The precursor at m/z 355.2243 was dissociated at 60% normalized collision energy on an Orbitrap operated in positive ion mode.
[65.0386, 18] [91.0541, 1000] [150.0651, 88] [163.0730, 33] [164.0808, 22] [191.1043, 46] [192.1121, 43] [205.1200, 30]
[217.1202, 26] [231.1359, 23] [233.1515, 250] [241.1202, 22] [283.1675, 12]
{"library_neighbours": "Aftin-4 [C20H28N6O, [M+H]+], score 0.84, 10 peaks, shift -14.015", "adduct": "[M+H]+", "neutral_mass": "354.2168", "formula": "C19H26N6O", "precursor_ion": "C19H27N6O+", "rdbe": "10", "smiles": "CCCn1cnc2c(NCc3ccccc3)nc(NC(CC)CO)nc21", "name": "Ca2+ channel agonist 1"}
